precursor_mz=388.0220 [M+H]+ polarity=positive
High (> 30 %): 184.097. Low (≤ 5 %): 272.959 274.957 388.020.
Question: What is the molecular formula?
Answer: C15H18BrNO4S
Question: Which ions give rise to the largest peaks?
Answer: 272.959 C10H10BrO2S+; 184.097 C9H14NO3+
Question: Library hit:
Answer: (2R)-1-[4-(4-bromobenzenesulfinyl)butanoyl]pyrrolidine-2-carboxylic acid
Question: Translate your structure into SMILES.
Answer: O=C(O)C1CCCN1C(=O)CCCS(=O)c1ccc(Br)cc1
Question: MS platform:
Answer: Bruker timsTOF Pro 2
Question: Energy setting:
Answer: 20 eV
Question: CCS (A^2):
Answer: 178.4
